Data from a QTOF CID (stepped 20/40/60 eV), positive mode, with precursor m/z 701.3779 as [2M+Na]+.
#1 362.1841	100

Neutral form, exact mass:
339.1947
Based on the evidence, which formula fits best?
C20H25N3O2
Product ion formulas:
362.1841 C20H25N3NaO2+
